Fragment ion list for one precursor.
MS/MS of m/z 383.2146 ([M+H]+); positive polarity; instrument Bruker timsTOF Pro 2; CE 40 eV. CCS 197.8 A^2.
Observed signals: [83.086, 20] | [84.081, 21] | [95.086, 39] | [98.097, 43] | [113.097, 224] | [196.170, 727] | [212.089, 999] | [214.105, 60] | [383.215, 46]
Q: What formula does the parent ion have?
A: C20H29F2N2O3+
Q: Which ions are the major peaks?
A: 214.105 C11H14F2NO+, 212.089 C11H12F2NO+, 196.170 C12H22NO+, 113.097 C7H13O+, 98.097 C6H12N+
Q: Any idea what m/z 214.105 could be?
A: C11H14F2NO+
Q: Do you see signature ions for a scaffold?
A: 84.081 = tetrahydropyridinium (piperidine type)
Q: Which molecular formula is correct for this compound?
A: C20H28F2N2O3
Q: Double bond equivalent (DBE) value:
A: 7
Q: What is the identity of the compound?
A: 1-[4-(difluoromethoxy)phenyl]-3-{methyl[2-(oxan-4-yl)ethyl]amino}piperidin-2-one
Q: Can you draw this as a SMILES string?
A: CN(CCC1CCOCC1)C1CCCN(c2ccc(OC(F)F)cc2)C1=O
